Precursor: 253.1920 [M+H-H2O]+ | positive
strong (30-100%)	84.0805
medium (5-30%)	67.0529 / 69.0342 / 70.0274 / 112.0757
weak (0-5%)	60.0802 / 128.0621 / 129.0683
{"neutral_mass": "270.1943", "formula": "C14H26N2O3", "precursor_ion": "C14H25N2O2+", "fragments": "112.0757 C6H10NO+; 84.0805 C5H10N+; 70.0274 C3H4NO+; 69.0342 C4H5O+; 67.0529 C5H7+", "smiles": "C1CCCN(C(=O)CNC(=O)C(C)(C)C)C1CCO", "instrument": "Bruker timsTOF Pro 2", "collision_energy": "60 eV", "ccs": "157.4"}
